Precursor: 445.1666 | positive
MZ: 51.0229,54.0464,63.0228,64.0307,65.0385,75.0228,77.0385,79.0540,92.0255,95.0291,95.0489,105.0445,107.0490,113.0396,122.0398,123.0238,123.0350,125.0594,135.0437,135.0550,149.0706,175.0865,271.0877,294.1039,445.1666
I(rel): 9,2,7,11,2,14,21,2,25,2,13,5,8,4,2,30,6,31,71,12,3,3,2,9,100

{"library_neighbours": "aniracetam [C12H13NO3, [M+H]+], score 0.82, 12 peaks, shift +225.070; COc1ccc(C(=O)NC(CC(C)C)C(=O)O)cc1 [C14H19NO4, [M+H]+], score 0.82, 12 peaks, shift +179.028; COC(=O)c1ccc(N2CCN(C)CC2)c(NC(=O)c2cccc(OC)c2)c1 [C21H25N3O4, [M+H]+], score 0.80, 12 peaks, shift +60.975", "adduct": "[M+H]+", "formula": "C25H21FN4O3", "precursor_ion": "C25H22FN4O3+", "fragments": "135.0437 C8H7O2+, 77.0385 C6H5+, 75.0228 C6H3+", "diagnostic_ions": "135.0437 = methylenedioxybenzyl or methoxybenzoyl; 77.0385 = phenyl", "groups": "amide; methoxy; benzene ring; pyrazole; aryl fluoride", "smiles": "COc1cccc(C(=O)NN=C(c2ccccc2F)c2c(C)[nH]n(-c3ccccc3)c2=O)c1", "instrument": "Orbitrap ID-X, MSn scans merged into one pseudo-MS2", "collision_energy": "merged NCE 15/20/40/45/60"}
